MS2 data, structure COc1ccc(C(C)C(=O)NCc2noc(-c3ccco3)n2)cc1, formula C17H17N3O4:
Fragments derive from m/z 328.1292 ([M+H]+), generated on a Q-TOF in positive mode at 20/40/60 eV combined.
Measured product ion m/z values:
tall [30-100%] | 135.081 [C9H11O+]
medium [5-30%] | 77.039 [C6H5+]	79.055 [C6H7+]	103.055 [C8H7+]	105.071 [C8H9+]	120.058	166.062 [C7H8N3O2+]
short [0-5%] | 91.055 [C7H7+]
